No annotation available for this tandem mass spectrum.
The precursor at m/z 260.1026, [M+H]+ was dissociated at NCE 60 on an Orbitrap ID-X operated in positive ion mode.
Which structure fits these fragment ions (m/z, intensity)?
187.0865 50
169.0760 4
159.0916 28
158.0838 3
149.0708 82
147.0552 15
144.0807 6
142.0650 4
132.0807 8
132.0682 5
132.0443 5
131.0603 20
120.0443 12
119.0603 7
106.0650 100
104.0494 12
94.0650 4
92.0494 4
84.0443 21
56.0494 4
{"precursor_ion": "C13H14N3O3+", "formula": "C13H13N3O3", "rdbe": "9", "class": "Organoheterocyclic compounds > Isoindoles and derivatives > Isoindolines", "smiles": "Nc1cccc2c1CN(C1CCC(=O)NC1=O)C2=O", "name": "Lenalidomide"}
